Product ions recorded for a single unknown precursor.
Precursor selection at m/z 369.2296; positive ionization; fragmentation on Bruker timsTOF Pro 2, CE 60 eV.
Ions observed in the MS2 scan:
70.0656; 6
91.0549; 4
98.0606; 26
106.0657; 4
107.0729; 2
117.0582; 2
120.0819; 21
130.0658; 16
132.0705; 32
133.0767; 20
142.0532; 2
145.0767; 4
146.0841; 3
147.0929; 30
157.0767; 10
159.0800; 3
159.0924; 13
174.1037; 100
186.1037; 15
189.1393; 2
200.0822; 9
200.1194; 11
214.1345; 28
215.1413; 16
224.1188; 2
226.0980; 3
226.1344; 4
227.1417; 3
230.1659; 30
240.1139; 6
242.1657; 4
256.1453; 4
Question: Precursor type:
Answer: [M+H]+
Question: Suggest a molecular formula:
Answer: C21H28N4O2
Question: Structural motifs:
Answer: amide, benzene ring, pyrrolidine, pyrazole
Question: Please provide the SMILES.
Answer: c1ccc(-n2nc(C(C)(C)C)cc2NC(=O)C2CCN(C(C)=O)C2)cc1C
